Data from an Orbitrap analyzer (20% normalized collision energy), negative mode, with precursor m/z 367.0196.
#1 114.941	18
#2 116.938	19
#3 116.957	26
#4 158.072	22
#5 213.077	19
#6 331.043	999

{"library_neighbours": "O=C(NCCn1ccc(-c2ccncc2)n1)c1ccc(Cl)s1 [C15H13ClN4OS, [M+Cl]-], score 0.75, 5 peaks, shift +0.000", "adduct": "[M+Cl]-", "candidate_formulas": "C15H13ClN4OS (+1.0 ppm), C14H13N4O2PS (+1.6 ppm), C13H18ClN2O2PS (-4.0 ppm), C10H13ClF4N4S (+4.9 ppm); 48 CHNOPSFCl formulas within 5 ppm", "formula": "C15H13ClN4OS", "fragments": "331.043 C15H12ClN4OS-", "groups": "amide, pyridine, thiophene, pyrazole, aryl chloride", "smiles": "Cn1nc(-c2ccncc2)cc1CNC(=O)c1ccc(Cl)s1"}
